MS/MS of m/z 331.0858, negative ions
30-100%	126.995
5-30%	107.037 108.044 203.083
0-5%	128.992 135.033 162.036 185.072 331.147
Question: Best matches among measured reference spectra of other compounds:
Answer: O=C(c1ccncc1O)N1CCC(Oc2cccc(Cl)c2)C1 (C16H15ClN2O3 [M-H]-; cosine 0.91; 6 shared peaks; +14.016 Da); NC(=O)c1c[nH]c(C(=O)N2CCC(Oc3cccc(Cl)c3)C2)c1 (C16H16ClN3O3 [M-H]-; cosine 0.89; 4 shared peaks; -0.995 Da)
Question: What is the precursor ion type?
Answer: [M-H]-
Question: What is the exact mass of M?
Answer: 332.0928
Question: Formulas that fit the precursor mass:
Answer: C17H17ClN2O3 (+0.9 ppm), C16H17N2O4P (+1.5 ppm), C15H13F5N2O (-5.2 ppm), C17H17ClF4 (-7.3 ppm), C11H15F2N6O2P (-9.5 ppm); 81 CHNOPSFCl formulas within 10 ppm
Question: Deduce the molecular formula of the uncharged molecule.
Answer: C17H17ClN2O3
Question: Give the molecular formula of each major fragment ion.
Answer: 203.083 C11H11N2O2-; 126.995 C6H4ClO-; 108.044 C6H6NO-
Question: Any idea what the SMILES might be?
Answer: Cc1cc(=O)c(C(=O)N2CCC(Oc3cccc(Cl)c3)C2)c[nH]1
Question: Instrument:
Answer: Bruker timsTOF Pro 2
Question: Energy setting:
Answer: 40 eV
Question: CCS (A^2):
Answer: 191.4
